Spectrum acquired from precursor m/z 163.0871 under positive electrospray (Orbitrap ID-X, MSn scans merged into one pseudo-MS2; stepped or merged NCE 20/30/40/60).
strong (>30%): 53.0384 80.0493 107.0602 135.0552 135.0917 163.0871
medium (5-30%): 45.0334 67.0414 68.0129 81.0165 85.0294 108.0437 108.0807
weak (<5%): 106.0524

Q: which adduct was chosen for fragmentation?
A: [M+H-H2O]+
Q: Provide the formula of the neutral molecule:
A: C9H12N2O2
Q: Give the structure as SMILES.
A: CCn1cc(C(=O)O)c(C2CC2)n1
